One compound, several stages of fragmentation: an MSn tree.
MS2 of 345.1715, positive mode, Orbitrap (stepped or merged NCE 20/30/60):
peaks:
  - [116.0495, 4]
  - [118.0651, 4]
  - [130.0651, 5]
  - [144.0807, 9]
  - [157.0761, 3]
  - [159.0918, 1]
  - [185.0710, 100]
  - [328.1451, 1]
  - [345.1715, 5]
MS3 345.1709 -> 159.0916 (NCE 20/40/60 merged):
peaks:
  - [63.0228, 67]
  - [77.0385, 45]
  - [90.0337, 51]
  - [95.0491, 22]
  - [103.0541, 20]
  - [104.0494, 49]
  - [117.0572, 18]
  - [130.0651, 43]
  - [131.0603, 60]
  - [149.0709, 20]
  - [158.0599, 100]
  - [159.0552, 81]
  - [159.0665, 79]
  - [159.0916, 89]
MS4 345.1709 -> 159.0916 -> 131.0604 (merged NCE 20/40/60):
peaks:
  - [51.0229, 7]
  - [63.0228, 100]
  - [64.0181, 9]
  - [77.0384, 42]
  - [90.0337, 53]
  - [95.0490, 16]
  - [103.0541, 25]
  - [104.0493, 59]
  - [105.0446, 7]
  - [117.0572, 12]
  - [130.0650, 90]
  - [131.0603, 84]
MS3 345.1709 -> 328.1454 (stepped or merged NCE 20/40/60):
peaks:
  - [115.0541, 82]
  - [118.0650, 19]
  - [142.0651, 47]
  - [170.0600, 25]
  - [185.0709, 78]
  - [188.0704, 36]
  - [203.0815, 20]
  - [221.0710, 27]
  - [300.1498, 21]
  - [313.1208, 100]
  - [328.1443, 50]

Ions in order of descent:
C21H21N4O+ -(C11H10N2O)-> C10H11N2+ -(C2H4)-> C8H7N2+
C21H21N4O+ -(H3N)-> C21H18N3O+
Which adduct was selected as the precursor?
[M+H]+
What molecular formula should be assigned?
C21H20N4O
Any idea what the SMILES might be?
Cc1cnn(-c2ccccc2)c1C(=O)NCCc1c[nH]c2ccccc12
